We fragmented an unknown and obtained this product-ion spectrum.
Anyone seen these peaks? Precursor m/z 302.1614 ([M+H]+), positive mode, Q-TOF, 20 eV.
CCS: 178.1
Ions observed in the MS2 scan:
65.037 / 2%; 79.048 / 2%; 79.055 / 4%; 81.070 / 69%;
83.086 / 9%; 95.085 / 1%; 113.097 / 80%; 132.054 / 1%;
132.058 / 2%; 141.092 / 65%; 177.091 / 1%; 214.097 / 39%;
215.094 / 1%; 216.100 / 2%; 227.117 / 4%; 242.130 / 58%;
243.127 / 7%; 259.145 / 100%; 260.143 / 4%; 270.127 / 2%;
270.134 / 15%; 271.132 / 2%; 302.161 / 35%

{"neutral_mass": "301.1539", "precursor_ion": "C15H20N5O2+", "fragments": "270.134 C14H16N5O+, 141.092 C8H13O2+, 113.097 C7H13O+, 83.086 C6H11+, 81.070 C6H9+", "neutral_losses": "CH4O (methanol) to 270.134", "formula": "C15H19N5O2", "rdbe": "9", "groups": "amide; methoxy; benzene ring", "smiles": "COCCC1(C(=O)Nc2ccc(-c3nnn[nH]3)cc2)CCC1"}
